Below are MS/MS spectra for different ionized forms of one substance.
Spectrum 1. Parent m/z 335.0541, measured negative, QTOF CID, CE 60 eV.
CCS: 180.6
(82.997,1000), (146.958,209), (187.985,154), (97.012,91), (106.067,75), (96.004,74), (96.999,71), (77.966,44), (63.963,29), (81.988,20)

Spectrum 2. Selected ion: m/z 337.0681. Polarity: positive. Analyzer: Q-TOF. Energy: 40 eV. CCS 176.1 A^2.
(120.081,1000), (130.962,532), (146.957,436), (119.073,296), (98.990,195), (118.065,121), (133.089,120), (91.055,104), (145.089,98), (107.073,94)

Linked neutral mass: 336.0614 from 335.0541 as [M-H]-, 336.0608 from 337.0681 as [M+H]+
formula	C15H16N2O3S2
fragments	from the [M+H]+ precursor, 146.957 C4H3O2S2+, 130.962 C4H3OS2+, 120.081 C8H10N+, 119.073 C8H9N+, 118.065 C8H8N+
name	N-[1-(4-methylphenyl)-2-oxopyrrolidin-3-yl]thiophene-2-sulfonamide
smiles	c1cc(C)ccc1N1CCC(NS(=O)(=O)c2cccs2)C1=O
